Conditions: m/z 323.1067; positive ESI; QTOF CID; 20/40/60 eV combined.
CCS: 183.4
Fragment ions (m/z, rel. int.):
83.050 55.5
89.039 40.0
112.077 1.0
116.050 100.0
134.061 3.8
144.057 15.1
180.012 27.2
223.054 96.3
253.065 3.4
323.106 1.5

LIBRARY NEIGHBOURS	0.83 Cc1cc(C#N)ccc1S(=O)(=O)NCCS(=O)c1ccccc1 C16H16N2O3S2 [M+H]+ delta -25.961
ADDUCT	[M+H]+
NEUTRAL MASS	322.0987
FORMULA	C15H18N2O4S
PRECURSOR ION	C15H19N2O4S+
FRAGMENTS	253.065 C11H13N2O3S+, 223.054 C10H11N2O2S+, 180.012 C8H6NO2S+, 116.050 C8H6N+, 89.039 C7H5+, 83.050 C5H7O+
GROUPS	nitrile, sulfonamide, benzene ring, morpholine
SMILES	Cc1cc(S(=O)(=O)N2CCOCC23CCOC3)ccc1C#N
